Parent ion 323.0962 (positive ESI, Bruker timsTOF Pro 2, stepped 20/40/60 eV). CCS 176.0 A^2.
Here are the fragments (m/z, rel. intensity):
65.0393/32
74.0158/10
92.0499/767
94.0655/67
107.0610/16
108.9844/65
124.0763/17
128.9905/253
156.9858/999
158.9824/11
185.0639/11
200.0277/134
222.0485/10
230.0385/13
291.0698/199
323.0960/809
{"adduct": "[M+H]+", "neutral_mass": "322.0884", "precursor_ion": "C16H17ClFN2O2+", "fragments": "291.0698 C15H13ClFN2O+, 200.0277 C9H8ClFNO+, 156.9858 C7H3ClFO+, 128.9905 C6H3ClF+, 108.9844 C6H2Cl+, 94.0655 C6H8N+, 92.0499 C6H6N+", "neutral_losses": "CH4O (methanol) to 291.0698", "formula": "C16H16ClFN2O2", "rdbe": "9", "groups": "amide; methoxy; benzene ring; pyridine; aryl fluoride; aryl chloride", "smiles": "COCCN(Cc1cccnc1)C(=O)c1ccc(Cl)cc1F"}
